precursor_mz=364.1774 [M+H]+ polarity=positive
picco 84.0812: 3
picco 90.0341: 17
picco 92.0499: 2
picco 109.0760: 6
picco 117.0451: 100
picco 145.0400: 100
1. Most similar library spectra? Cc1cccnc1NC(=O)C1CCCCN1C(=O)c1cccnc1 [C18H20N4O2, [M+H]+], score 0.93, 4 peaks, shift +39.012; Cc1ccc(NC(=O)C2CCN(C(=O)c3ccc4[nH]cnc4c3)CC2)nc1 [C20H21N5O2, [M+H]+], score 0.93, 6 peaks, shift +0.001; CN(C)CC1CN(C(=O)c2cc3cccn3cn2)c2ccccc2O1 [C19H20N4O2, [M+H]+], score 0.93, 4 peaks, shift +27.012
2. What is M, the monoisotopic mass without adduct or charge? 363.1695
3. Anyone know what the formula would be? C20H21N5O2
4. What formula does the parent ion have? C20H22N5O2+
5. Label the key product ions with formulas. 145.0400 C8H5N2O+, 117.0451 C7H5N2+, 109.0760 C6H9N2+, 90.0341 C6H4N+
6. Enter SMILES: Cc1ccc(NC(=O)C2CCCN(C(=O)c3ccc4[nH]cnc4c3)C2)nc1
7. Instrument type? Bruker timsTOF Pro 2
8. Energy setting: 60 eV
9. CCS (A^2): 190.5
